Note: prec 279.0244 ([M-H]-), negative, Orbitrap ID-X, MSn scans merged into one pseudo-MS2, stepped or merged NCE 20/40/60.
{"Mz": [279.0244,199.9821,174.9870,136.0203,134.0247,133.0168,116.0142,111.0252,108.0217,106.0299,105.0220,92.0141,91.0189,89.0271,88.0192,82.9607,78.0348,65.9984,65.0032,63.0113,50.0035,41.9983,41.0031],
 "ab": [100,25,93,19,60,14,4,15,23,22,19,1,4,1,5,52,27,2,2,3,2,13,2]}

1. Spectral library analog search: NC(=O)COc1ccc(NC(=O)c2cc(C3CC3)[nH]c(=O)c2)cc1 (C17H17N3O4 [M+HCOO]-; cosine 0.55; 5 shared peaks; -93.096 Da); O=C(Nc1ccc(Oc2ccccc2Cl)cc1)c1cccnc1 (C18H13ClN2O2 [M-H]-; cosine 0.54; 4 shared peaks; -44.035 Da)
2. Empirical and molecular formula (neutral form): C12H9FN2O3S
3. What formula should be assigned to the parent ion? C12H8FN2O3S-
4. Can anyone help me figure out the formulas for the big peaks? 199.9821 C7H3FNO3S-; 82.9607 FO2S-; 78.0348 C5H4N-
5. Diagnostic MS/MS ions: 41.9983 = cyanate
6. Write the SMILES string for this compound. O=C(Nc1ccc(S(=O)(=O)F)cc1)c1ccncc1
